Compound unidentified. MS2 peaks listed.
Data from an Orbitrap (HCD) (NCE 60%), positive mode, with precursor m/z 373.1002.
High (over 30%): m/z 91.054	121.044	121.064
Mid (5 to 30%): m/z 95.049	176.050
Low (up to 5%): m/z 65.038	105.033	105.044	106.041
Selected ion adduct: [M+H]+. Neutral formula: C19H17FN2O3S. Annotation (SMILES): COc1cccc(CNC(=O)CSc2ncc(-c3ccc(F)cc3)o2)c1.
